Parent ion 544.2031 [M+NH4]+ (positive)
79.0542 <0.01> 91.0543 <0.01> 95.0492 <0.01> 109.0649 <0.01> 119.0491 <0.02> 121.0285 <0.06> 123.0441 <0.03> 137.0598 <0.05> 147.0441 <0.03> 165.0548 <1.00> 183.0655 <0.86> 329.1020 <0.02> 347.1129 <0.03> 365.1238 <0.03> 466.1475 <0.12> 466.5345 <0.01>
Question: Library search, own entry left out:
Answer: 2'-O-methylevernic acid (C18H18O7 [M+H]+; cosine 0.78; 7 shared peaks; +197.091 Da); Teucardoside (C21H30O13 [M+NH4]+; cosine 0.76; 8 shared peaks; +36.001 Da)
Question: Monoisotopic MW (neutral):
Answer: 526.1686
Question: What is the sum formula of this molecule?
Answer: C24H30O13
Question: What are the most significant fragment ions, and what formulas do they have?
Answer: 466.1475 C22H26O11+; 183.0655 C9H11O4+; 165.0548 C9H9O3+
Question: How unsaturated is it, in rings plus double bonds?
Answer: 10
Question: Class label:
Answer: Phenylpropanoids and polyketides > Tannins > Hydrolyzable tannins
Question: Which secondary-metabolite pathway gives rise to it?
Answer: Terpenoids; Monoterpenoids; Iridoids monoterpenoids
Question: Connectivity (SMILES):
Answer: COc1ccc(C(=O)OC2C3C=COC(OC4OC(CO)C(O)C(O)C4O)C3C3(CO)OC23)cc1OC
Question: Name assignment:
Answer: 6-O-Veratroylcatalpol
Question: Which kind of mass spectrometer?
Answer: Orbitrap ID-X
Question: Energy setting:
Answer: NCE 20
